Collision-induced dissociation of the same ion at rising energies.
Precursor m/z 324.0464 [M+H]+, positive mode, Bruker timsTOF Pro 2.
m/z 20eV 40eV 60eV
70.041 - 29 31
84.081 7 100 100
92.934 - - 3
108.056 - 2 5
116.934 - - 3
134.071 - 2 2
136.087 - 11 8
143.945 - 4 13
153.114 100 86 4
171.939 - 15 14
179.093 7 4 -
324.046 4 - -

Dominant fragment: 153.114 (C7H13N4+) at low energy, 84.081 (C5H10N+) at high energy.
{"formula": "C12H14BrN5O", "smiles": "O=C(c1cc(Br)c[nH]1)N1CCCCC1c1nc[nH]n1", "name": "1-(4-bromo-1H-pyrrole-2-carbonyl)-2-(1H-1,2,4-triazol-3-yl)piperidine"}
